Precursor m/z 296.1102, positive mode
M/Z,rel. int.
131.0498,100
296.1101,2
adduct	[M+H]+
candidate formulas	C10H21N3O3S2 (+1.7 ppm), C15H15F2NO3 (+3.1 ppm), C8H18FN7S2 (-6.7 ppm); 32 CHNOPSFCl formulas within 10 ppm
formula	C15H15F2NO3
fragments	131.0498 C6H8FO2+
rdbe	8
smiles	c12ccccc1c(CN1CCC(C(=O)O)C(F)(F)C1)co2
instrument	Bruker timsTOF Pro 2
collision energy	20 eV
ccs	162.6
